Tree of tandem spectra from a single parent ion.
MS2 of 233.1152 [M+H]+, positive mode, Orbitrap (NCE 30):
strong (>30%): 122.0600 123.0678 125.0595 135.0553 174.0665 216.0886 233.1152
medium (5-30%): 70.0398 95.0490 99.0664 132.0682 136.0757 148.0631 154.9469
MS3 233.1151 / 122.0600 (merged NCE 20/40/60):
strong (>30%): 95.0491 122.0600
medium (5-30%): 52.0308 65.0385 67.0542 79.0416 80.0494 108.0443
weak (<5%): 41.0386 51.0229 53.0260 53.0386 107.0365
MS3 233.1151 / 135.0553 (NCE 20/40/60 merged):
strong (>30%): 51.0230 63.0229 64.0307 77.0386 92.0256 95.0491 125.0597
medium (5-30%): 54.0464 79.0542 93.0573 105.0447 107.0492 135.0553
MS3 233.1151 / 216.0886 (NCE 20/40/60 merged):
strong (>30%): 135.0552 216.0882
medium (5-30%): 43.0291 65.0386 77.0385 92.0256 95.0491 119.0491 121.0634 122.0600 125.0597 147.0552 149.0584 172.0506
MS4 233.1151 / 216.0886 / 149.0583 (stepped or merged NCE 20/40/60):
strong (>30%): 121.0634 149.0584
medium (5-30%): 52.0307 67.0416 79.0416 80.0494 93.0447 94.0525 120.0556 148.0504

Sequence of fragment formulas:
C10H13N6O+, minus C3H6N4 gives C7H7N2O+
C10H13N6O+, minus H3N gives C10H10N5O+
What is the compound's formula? C10H12N6O
Proposed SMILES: COc1ccc(N=Nc2c(N)n[nH]c2N)cc1
